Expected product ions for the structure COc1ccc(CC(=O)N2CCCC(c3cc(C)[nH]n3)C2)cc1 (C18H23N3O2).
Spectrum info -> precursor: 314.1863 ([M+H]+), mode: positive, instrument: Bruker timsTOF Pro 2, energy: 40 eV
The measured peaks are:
productMz = [70.065, 77.038, 91.055, 95.061, 97.076, 121.065, 135.093, 137.108, 149.108, 164.119, 166.135, 296.177]
abundance = [12, 2, 3, 9, 43, 100, 5, 28, 19, 12, 97, 3]
ion = ["C4H8N+", "C6H5+", "C7H7+", "C5H7N2+", "C5H9N2+", "C8H9O+", "C8H11N2+", "C8H13N2+", "C9H13N2+", "C9H14N3+", "C9H16N3+", "C18H22N3O+"]
